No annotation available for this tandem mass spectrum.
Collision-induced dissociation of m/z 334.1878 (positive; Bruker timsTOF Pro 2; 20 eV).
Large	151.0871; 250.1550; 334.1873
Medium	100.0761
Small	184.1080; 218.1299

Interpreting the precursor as [M+H]+ gives M = 334.1878 - 1.0073, i.e. 333.1805 Da.
Of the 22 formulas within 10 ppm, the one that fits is C16H23N5O3 (+1.3 ppm, RDBE 8).
How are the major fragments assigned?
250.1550 C13H20N3O2+, loss of C3H4N2O
184.1080 C8H14N3O2+, loss of C8H10N2O
151.0871 C8H11N2O+, loss of C8H13N3O2
100.0761 C5H10NO+, loss of C11H14N4O2
Parts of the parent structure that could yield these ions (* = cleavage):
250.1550 *C1CC(OC)CN1C(=O)c1cc(CC(C)C)n[nH]1
184.1080 *N1CC(OC)CC1c1nc(C)no1
151.0871 *C(=O)c1cc(CC(C)C)n[nH]1
100.0761 *C1CC(OC)CN1*
The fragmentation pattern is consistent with COC1CC(c2nc(C)no2)N(C(=O)c2cc(CC(C)C)n[nH]2)C1, formula C16H23N5O3.
A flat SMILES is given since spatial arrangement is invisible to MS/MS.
